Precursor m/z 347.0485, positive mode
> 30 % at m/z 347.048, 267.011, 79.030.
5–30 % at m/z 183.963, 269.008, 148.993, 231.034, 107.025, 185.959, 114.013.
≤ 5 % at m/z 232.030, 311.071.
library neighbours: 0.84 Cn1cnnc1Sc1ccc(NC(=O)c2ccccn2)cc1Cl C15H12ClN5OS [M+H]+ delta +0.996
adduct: [M+H]+
neutral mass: 346.0404
formula: C14H11ClN6OS
fragments: 267.011 C10H8ClN4OS+; 183.963 C7H3ClNOS+; 79.030 C4H3N2+
smiles: Cn1cnnc1Sc1ccc(NC(=O)c2cnccn2)cc1Cl
instrument: Bruker timsTOF Pro 2
collision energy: 20/40/60 eV combined
ccs: 181.9
